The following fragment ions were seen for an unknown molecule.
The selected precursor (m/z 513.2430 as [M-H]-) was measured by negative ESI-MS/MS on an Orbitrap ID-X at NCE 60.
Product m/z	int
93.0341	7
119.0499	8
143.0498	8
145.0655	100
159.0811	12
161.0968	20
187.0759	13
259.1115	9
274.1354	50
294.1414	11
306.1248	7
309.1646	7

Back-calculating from [M-H]-, 513.2430 + 1.0073 yields a neutral mass of 514.2503 Da.
formula_candidates=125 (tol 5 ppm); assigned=C33H35FO4; error=-3.2 ppm; rdbe=16
Fragment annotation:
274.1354 C20H18O-, loss of C13H16FO3
259.1115 C19H15O-, loss of C14H19FO3
187.0759 C12H11O2-, loss of C21H23FO2
161.0968 C11H13O-, loss of C22H21FO3
159.0811 C11H11O-, loss of C22H23FO3
145.0655 C10H9O-, loss of C23H25FO3
143.0498 C10H7O-, loss of C23H27FO3
119.0499 C8H7O-, loss of C25H27FO3
93.0341 C6H5O-, loss of C27H29FO3
Solution: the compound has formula C33H35FO4 and SMILES COc1ccc(F)c(-c2ccc(COc3cccc(C(CC(=O)O)C4CC4)c3)cc2C2=CCCC2(C)C)c1.
